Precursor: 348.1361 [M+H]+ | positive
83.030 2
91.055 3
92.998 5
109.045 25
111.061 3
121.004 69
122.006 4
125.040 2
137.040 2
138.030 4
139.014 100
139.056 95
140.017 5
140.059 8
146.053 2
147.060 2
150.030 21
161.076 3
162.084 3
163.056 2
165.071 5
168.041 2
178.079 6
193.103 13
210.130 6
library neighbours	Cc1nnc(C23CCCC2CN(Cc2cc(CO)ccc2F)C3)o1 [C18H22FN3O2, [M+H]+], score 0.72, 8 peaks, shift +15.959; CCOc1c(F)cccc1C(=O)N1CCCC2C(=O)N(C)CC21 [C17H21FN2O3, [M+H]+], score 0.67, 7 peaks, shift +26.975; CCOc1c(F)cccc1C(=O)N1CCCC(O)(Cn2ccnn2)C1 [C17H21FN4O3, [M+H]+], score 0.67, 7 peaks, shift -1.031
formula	C17H18FN3O4
fragments	150.030 C6H4N3O2+, 139.056 C8H8FO+, 139.014 C5H3N2O3+, 121.004 C5HN2O2+, 109.045 C7H6F+
groups	carboxylic acid; amide; methoxy; benzene ring; pyrrolidine; pyrazole; aryl fluoride
smiles	COc1c(F)cccc1CC1CCCN1C(=O)c1cc(C(=O)O)[nH]n1
instrument	Bruker timsTOF Pro 2
collision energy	40 eV
ccs	178.1
